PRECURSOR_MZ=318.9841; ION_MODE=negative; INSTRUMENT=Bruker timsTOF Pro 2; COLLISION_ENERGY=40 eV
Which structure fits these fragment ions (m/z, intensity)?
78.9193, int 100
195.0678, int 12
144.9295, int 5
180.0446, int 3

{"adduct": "[M-H]-", "neutral_mass": "319.9909", "formula": "C12H9BrN4O2", "fragments": "195.0678 C11H7N4-; 144.9295 C4H2BrO-; 78.9193 Br-", "smiles": "Cn1[nH]cc2c(=NC(=O)c3ccoc3Br)ccnc1-2"}
